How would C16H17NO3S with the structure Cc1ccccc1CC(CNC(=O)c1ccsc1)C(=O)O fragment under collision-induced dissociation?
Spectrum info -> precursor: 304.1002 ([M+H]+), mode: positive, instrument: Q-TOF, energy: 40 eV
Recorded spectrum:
110.991 <1.000> [C5H3OS+]  131.086 <0.777> [C10H11+]  159.081 <0.435> [C11H11O+]
91.055 <0.274> [C7H7+]  116.063 <0.111> [C9H8+]  129.071 <0.096> [C10H9+]
85.011 <0.068> [C4H5S+]  82.995 <0.058> [C4H3S+]  128.017 <0.050> [C5H6NOS+]
147.081 <0.045> [C10H11O+]  115.055 <0.039> [C9H7+]
